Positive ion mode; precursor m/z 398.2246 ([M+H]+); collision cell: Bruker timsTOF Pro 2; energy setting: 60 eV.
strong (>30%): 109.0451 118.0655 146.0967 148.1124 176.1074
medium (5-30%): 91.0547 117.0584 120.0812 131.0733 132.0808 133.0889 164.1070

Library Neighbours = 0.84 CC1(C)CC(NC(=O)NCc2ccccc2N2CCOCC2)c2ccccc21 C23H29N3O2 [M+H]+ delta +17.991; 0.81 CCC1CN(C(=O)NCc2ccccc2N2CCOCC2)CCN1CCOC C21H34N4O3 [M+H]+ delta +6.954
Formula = C23H28FN3O2
Smiles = C1CN(c2ccccc2CNC(=O)NC2(c3ccc(F)cc3)CCCC2)CCO1
Name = 3-[1-(4-fluorophenyl)cyclopentyl]-1-{[2-(morpholin-4-yl)phenyl]methyl}urea
